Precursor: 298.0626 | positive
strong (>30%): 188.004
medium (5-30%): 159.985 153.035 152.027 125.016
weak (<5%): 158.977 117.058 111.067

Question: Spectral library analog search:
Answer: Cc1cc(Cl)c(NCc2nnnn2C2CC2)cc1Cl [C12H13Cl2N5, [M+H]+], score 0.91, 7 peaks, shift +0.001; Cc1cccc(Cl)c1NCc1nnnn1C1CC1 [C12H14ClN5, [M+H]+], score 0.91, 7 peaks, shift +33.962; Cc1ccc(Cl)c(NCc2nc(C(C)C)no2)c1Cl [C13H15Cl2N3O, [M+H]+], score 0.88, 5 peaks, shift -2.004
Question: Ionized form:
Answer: [M+H]+
Question: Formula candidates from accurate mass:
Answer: C8H13F5NO3P (0.0 ppm), C12H13Cl2N5 (+1.8 ppm), C10H9ClFN7O (+4.1 ppm); 55 CHNOPSFCl formulas within 10 ppm
Question: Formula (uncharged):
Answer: C12H13Cl2N5
Question: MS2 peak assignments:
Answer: 188.004 C8H8Cl2N+, 153.035 C8H8ClN+, 125.016 C7H6Cl+
Question: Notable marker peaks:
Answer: 125.016 = chlorobenzyl
Question: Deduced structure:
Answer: c1c(NCc2nnnn2C2CC2)cc(Cl)c(C)c1Cl
Question: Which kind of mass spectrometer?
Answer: Bruker timsTOF Pro 2
Question: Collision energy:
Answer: 40 eV
Question: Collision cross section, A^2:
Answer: 168.7
